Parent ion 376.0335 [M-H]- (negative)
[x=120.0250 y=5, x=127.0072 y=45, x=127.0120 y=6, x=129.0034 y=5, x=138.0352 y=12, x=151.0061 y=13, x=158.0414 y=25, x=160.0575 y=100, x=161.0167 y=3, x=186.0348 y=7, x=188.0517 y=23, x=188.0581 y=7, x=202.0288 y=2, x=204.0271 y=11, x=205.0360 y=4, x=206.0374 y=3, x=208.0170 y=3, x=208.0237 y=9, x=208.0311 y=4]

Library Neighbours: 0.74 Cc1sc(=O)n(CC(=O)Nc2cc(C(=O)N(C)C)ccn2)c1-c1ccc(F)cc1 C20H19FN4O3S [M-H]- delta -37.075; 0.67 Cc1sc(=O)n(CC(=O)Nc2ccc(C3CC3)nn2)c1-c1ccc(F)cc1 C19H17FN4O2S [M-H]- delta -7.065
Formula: C17H13ClFN3O2S
Fragments: 208.0237 C10H7FNOS-; 205.0360 C11H8FNS-; 151.0061 C7H4ClN2-; 127.0072 C5H4ClN2-
Groups: amide, benzene ring, pyridine, thiazole, aryl fluoride, aryl chloride
Smiles: Cc1sc(=O)n(CC(=O)Nc2ccc(Cl)cn2)c1-c1ccc(F)cc1
Instrument: Bruker timsTOF Pro 2
Collision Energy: 60 eV
Ccs: 184.3
